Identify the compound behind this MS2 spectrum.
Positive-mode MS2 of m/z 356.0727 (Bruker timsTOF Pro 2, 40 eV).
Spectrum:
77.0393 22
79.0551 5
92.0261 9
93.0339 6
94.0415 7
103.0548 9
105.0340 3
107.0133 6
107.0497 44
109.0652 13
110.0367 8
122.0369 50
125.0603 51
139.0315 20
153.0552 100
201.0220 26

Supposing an [M+H]+ ion, M works out to 356.0727 - 1.0073 = 355.0654 Da.
Accurate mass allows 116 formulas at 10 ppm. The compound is C16H18ClNO4S (+2.6 ppm, 8 rings plus double bonds).
Formulas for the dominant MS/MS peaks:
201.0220 C8H9O4S+, loss of C8H10ClN
139.0315 C8H8Cl+, loss of C8H11NO4S
125.0603 C7H9O2+, loss of C9H10ClNO2S
107.0497 C7H7O+, loss of C9H12ClNO3S
77.0393 C6H5+, loss of C10H14ClNO4S; phenyl
For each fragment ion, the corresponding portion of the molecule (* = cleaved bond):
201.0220 *S(=O)(=O)c1ccc(OC)cc1OC
139.0315 *CCc1ccc(Cl)cc1
77.0393 *c1ccc(*)cc1
The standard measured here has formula C16H18ClNO4S and structure COc1ccc(S(=O)(=O)NCCc2ccc(Cl)cc2)c(OC)c1.
